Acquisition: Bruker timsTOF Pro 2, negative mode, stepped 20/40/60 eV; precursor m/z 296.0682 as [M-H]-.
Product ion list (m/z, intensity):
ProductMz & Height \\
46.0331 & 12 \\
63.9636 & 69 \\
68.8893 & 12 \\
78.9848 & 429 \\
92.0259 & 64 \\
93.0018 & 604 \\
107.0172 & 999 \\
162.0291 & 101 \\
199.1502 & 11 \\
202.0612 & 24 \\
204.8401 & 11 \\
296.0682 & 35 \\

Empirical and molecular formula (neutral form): C10H14F3N3O2S
Library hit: N-[1-(ethanesulfonyl)propan-2-yl]-4-(trifluoromethyl)pyrimidin-2-amine
2D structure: CCS(=O)(=O)CC(C)Nc1nccc(C(F)(F)F)n1
